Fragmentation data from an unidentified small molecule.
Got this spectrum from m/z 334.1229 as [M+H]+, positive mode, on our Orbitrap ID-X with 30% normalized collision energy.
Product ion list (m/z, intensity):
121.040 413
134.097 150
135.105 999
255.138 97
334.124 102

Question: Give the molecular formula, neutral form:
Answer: C16H19N3O3S
Question: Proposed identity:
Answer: 2-[2,5-dimethyl(methylsulfonyl)anilino]-N-(3-pyridinyl)acetamide
Question: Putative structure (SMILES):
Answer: N(CC(=O)Nc1cccnc1)(c1cc(C)ccc1C)S(C)(=O)=O
